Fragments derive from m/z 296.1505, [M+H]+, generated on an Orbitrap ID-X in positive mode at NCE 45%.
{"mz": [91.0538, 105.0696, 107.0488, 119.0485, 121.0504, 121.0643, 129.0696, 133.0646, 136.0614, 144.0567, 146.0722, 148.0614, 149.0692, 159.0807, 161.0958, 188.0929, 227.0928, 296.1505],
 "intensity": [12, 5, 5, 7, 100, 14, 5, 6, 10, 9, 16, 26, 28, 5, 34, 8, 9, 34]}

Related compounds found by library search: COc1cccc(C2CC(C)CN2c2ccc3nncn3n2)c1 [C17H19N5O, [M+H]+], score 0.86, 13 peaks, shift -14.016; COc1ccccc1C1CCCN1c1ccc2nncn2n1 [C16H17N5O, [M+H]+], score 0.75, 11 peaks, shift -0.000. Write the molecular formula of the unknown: C16H17N5O. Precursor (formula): C16H18N5O+. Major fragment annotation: 188.0929 C9H10N5+; 161.0958 C11H13O+; 149.0692 C6H7N5+; 148.0614 C6H6N5+; 136.0614 C5H6N5+; 121.0643 C8H9O+; 121.0504 C5H5N4+; 91.0538 C7H7+. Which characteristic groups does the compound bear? methoxy, benzene ring, pyrrolidine. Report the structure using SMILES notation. COc1ccc(C2CCCN2c2ccc3nncn3n2)cc1.
